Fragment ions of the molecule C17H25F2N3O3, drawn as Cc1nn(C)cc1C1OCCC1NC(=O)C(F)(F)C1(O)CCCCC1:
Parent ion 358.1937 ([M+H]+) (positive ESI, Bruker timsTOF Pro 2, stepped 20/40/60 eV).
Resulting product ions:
358.194 100 C17H26F2N3O3+
262.125 40 C12H18F2NO3+
97.076 37 C5H9N2+
244.115 18 C12H16F2NO2+
139.056 13 C8H8FO+
131.067 13 C7H9F2+
111.061 13 C7H8F+
109.076 13 C6H9N2+
224.109 13 C12H15FNO2+
109.045 12 C7H6F+
165.103 11 C9H13N2O+
91.054 11
147.092 9
137.071 8 C7H9N2O+
196.113 6 C11H15FNO+
168.083 6 C6H12F2NO2+
340.184 5 C17H24F2N3O2+
196.077 4 C10H11FNO2+
